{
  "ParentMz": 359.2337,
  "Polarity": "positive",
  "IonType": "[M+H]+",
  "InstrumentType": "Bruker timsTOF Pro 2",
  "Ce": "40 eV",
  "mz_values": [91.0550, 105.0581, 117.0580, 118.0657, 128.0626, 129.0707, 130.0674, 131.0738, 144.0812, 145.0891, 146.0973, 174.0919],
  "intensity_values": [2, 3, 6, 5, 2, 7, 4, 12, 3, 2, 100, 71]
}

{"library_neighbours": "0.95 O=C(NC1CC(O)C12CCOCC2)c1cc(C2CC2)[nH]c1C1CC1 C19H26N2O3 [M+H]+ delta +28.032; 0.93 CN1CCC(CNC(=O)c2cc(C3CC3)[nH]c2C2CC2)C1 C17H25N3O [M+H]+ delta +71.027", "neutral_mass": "358.2256", "formula": "C21H30N2O3", "smiles": "CCOC1CC(NC(=O)c2cc(C3CC3)[nH]c2C2CC2)C12CCOCC2"}
